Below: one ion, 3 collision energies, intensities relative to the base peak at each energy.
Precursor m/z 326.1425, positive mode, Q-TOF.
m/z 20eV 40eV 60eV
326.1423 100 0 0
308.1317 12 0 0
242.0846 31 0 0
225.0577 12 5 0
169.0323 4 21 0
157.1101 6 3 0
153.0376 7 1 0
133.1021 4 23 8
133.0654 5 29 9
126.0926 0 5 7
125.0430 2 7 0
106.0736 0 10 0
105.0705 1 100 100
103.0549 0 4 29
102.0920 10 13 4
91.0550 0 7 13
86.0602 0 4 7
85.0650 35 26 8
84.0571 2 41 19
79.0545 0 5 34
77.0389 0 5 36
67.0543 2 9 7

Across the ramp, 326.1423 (C16H24NO4S+) is the base peak at the low end and 105.0705 (C8H9+) at the high end.
adduct	[M+H]+
fragments	308.1317 C16H22NO3S+, 242.0846 C11H16NO3S+, 225.0577 C11H13O3S+, 169.0323 C8H9O2S+, 105.0705 C8H9+, 103.0549 C8H7+, 102.0920 C5H12NO+, 91.0550 C7H7+
formula	C16H23NO4S
smiles	Cc1ccc(S(=O)(=O)C(C)C(=O)NCC2CCCO2)c(C)c1
